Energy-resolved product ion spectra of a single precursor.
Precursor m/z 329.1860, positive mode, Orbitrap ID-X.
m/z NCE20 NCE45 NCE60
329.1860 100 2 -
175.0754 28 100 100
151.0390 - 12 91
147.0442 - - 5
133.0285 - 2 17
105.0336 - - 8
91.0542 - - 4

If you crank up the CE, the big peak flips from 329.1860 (C19H25N2O3+) to 175.0754 (C11H11O2+).
Q: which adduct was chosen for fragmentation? [M+H]+
Annotate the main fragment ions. 175.0754 C11H11O2+, 133.0285 C8H5O2+
Give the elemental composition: C19H24N2O3
What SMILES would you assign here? CC1(C)COc2c(C(=O)N3CCC4(CC3)CNC(=O)C4)cccc21
